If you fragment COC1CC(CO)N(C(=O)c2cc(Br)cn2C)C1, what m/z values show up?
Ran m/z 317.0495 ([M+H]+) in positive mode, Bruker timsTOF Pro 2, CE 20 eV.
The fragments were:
# Ion m/z|Rel. Int.
82.0661|0.04
114.0923|0.42
126.0555|0.03
158.0822|0.14
159.9769|0.03
185.9556|1.00
299.0398|0.11
317.0504|0.45
